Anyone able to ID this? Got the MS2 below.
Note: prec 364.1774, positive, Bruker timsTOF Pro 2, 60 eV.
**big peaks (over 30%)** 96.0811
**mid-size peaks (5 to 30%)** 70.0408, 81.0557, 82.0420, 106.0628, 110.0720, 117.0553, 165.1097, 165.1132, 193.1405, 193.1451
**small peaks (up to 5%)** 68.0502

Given [M+Na]+, one obtains M = 364.1774 - 22.9892 = 341.1882 Da.
Taking C15H27N5O2S from the 30 candidates at 10 ppm (-1.1 ppm error, RDBE 5).
MS2 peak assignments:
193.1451 C10H17N4+, loss of C5H10NNaO2S
110.0720 C5H8N3+, loss of C10H19N2NaO2S
106.0628 C5H9NNa+, loss of C10H18N4O2S
96.0811 C6H10N+, loss of C9H17N4NaO2S
81.0557 C3H8NNa+, loss of C12H19N4O2S
Structural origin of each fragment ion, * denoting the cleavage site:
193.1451 *C1CCCN(Cc2ncnn2CC)C1
110.0720 *Cc1ncnn1CC
106.0628 *NC1CCCC1
96.0811 *CN1CCCC(*)C1
Final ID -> CCn1ncnc1CN1CCCC(S(=O)(=O)NC2CCCC2)C1 | C15H27N5O2S
